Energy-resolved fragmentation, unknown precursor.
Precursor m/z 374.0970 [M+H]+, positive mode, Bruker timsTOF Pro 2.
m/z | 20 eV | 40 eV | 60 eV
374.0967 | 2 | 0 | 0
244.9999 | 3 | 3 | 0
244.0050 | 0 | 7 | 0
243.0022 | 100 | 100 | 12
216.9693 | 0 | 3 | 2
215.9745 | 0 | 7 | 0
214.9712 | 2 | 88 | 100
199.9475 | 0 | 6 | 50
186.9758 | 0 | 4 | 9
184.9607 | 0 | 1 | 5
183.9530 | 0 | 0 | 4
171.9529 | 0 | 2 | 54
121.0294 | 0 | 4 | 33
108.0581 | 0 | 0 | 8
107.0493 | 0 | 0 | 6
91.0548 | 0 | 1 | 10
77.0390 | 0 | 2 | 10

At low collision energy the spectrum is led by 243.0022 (C10H12BrO2+); at high energy, 214.9712 (C8H8BrO2+) takes over.
{"fragments": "243.0022 C10H12BrO2+; 214.9712 C8H8BrO2+; 199.9475 C7H5BrO2+; 171.9529 C6H5BrO+; 77.0390 C6H5+", "formula": "C16H24BrNO4", "smiles": "CCOc1cc(CNCC2(O)CCOCC2)cc(Br)c1OC"}
